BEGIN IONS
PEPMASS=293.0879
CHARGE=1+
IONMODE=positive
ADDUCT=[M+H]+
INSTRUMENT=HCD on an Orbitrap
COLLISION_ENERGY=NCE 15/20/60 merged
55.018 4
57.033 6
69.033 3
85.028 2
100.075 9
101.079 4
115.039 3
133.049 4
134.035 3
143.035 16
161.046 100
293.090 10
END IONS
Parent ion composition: C12H13N4O5+. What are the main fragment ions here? 161.046 C7H5N4O+, 143.035 C7H3N4+, 133.049 C5H9O4+, 57.033 C3H5O+, 55.018 C3H3O+. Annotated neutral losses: C5H8O4 (an anhydropentose) to 161.046. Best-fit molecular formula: C12H12N4O5. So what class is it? Pyrrolopyrimidine nucleosides and nucleotides. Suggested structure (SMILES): c12nc[nH]c(=O)c1c(C#N)cn2C1OC(CO)C(O)C1O. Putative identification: Jaspamycin.
